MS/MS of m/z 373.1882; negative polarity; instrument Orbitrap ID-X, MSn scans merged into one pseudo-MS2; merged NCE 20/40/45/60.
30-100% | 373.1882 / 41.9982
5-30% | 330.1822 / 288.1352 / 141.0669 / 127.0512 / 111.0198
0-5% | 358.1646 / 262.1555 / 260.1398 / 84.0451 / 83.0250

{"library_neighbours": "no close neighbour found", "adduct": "[M-H]-", "candidate_formulas": "C10H28FN8O4P (-0.1 ppm), C19H26N4O4 (+0.2 ppm), C16H27FN4O5 (-2.9 ppm), C12H23FN10O3 (+4.3 ppm), C18H31ClN2O4 (-4.7 ppm); 34 CHNOPSFCl formulas within 5 ppm", "formula": "C19H26N4O4", "fragments": "141.0669 C6H9N2O2-, 127.0512 C5H7N2O2-, 41.9982 CNO-", "smiles": "COc1ccccc1N1CCC(NC(=O)CN2C(=O)NC(C)(C)C2=O)CC1"}
